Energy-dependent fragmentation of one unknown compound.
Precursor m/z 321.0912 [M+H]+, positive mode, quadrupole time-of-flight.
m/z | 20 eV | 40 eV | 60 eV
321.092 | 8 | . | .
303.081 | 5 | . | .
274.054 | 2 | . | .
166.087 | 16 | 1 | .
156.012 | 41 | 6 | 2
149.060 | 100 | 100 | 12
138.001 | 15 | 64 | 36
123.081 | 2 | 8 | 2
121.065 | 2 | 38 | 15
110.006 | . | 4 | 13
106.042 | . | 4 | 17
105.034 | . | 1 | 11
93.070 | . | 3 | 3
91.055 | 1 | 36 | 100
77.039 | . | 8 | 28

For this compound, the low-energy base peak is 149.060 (C9H9O2+) and the high-energy base peak is 91.055 (C7H7+).
Main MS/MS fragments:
166.087 C9H12NO2+; 156.012 C6H6NO2S+; 149.060 C9H9O2+; 138.001 C6H4NOS+; 121.065 C8H9O+; 110.006 C5H4NS+; 106.042 C7H6O+; 105.034 C7H5O+
Top-ranked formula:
C15H16N2O4S
What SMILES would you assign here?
c1cc(C)c(OC)cc1C(=O)NCCc1nc(C(=O)O)cs1
